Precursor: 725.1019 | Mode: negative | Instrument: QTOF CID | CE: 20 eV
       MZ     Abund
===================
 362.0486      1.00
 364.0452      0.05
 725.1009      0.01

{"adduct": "[2M-H]-", "formula": "C14H18ClNO6S"}
